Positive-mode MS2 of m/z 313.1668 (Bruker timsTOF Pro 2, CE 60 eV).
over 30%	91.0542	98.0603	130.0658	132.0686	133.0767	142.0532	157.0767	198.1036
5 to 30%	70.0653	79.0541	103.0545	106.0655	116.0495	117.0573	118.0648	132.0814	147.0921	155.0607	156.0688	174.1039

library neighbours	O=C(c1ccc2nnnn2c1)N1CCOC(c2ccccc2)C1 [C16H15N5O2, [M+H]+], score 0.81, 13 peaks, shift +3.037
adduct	[M+H]+
candidate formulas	C15H25N2O3P (-2.4 ppm), C17H20N4O2 (+2.9 ppm), C13H25FO7 (+3.5 ppm), C10H17FN10O (+7.8 ppm), C10H25FN6S2 (+9.3 ppm); 31 CHNOPSFCl formulas within 10 ppm
formula	C17H20N4O2
name	N-[1-(4-methylphenyl)-1H-pyrazol-3-yl]-2-(6-oxopiperidin-2-yl)acetamide
smiles	Cc1ccc(-n2ccc(NC(=O)CC3CCCC(=O)N3)n2)cc1
